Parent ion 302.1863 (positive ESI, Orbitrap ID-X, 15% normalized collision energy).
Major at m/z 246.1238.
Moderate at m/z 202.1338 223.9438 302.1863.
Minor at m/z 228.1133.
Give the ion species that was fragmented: [M+H]+
Give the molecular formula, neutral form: C17H23N3O2
Tentative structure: CC(C)(C)OC(=O)N1CCC(c2nc3ccccc3n2C)C1
